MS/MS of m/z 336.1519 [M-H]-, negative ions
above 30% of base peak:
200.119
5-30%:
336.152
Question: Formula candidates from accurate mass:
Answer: C20H20FN3O (+0.4 ppm), C15H29ClNO3P (+5.4 ppm), C14H25ClFN3O3 (+6.9 ppm); 38 CHNOPSFCl formulas within 10 ppm
Question: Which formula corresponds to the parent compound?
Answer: C20H20FN3O
Question: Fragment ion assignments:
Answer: 200.119 C12H14N3-
Question: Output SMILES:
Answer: Cc1ccc2[nH]c(C3CCCN3C(=O)Cc3ccc(F)cc3)nc2c1
Question: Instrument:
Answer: Bruker timsTOF Pro 2
Question: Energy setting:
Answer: 20 eV
Question: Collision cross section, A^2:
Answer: 183.9
